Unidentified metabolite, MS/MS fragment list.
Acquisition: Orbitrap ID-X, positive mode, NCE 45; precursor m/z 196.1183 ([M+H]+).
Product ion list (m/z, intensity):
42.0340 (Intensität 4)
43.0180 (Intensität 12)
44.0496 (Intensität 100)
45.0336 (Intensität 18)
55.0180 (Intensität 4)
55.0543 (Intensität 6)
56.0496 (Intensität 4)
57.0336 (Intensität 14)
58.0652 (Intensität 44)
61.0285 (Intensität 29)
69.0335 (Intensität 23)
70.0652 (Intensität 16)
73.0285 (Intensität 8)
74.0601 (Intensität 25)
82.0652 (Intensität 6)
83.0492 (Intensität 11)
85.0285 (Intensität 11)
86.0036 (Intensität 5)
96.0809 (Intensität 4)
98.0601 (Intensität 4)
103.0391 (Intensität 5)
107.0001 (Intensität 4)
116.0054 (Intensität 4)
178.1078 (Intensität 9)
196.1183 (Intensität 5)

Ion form [M+H]+; neutral M computed as 196.1183 - 1.0073 = 195.1110.
Candidate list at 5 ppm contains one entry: C7H17NO5 (+1.8 ppm, RDBE 0).
Explaining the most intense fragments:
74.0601 C3H8NO+, loss of C4H10O4
69.0335 C4H5O+, loss of C3H13NO4
61.0285 C2H5O2+, loss of C5H13NO3
58.0652 C3H8N+, loss of C4H10O5
44.0496 C2H6N+, loss of C5H12O5
Compound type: Carbohydrates and carbohydrate conjugates
Hit: meglumine, C7H17NO5, C(O)(C(O)CNC)C(O)C(O)CO
